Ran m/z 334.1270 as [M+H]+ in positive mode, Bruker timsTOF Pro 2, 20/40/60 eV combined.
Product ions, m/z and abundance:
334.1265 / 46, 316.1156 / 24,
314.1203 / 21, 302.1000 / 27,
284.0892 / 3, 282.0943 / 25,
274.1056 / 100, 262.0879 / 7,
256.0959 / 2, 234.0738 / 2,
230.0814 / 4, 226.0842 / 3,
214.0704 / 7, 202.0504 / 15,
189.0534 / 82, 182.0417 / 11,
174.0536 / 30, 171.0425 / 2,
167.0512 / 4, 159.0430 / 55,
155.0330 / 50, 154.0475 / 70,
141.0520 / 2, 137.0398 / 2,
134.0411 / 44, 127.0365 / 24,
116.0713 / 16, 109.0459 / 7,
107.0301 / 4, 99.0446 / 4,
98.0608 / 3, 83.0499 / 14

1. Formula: C15H18F3NO4
2. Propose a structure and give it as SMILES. COC(C(=O)NC1CCOCC1O)c1ccccc1C(F)(F)F
